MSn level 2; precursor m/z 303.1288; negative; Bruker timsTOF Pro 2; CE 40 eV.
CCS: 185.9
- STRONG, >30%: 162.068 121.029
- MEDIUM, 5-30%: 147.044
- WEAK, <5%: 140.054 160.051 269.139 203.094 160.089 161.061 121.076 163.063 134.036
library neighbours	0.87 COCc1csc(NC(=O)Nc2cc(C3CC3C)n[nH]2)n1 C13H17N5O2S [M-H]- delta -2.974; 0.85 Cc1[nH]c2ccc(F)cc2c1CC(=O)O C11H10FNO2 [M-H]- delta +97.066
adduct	[M-H]-
neutral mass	304.1358
formula	C15H20N4OS
fragments	162.068 C8H8N3O-; 147.044 C7H5N3O-; 140.054 C7H10NS-; 121.029 C5H3N3O-
smiles	CC(C)Cc1nc(C(=O)Nc2cc(C3CC3C)n[nH]2)cs1
